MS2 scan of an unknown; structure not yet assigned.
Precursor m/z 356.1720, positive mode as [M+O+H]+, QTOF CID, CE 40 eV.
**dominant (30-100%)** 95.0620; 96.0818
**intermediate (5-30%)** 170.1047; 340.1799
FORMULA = C18H21N5O2
NAME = 1-[5-(furan-2-yl)-1H-pyrazole-3-carbonyl]-3-[(1-methyl-1H-imidazol-2-yl)methyl]piperidine
SMILES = Cn1ccnc1CC1CCCN(C(=O)c2cc(-c3ccco3)[nH]n2)C1
